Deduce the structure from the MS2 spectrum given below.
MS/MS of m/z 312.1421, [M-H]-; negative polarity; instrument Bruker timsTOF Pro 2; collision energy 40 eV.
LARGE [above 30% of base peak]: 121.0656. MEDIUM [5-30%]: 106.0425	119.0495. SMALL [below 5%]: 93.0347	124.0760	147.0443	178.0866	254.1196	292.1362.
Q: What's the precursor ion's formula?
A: C16H20F2NO3-
Q: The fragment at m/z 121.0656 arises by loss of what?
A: C8H11F2NO2
Q: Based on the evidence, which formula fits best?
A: C16H21F2NO3
Q: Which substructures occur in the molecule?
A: amide; phenol; alcohol; benzene ring
Q: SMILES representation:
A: CC(C(=O)NCC1(O)CCC(F)(F)CC1)c1cccc(O)c1
